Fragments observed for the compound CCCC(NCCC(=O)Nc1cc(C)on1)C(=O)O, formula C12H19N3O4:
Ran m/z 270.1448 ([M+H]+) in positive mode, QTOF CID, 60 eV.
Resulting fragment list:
- LARGE: 99.055; 84.081
- MEDIUM: 123.056; 111.055; 102.092; 88.039; 72.081; 72.044
- SMALL: 135.056; 83.025; 71.060; 68.013
